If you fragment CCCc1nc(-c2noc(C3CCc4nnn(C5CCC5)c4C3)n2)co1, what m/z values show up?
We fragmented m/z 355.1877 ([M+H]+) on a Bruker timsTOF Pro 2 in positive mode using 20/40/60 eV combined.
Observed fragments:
# minor [up to 5%]
150.0667 [C7H8N3O+], 177.1137
# intermediate [5 to 30%]
83.0244 [C3H3N2O+], 94.0659 [C6H8N+], 106.0657, 122.0722 [C6H8N3+], 148.1127, 176.1173 [C10H14N3+], 204.1137 [C11H14N3O+], 301.1402 [C14H17N6O2+]
# dominant [over 30%]
152.0827 [C7H10N3O+], 355.1885 [C18H23N6O2+]
Ion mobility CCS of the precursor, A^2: 185.6
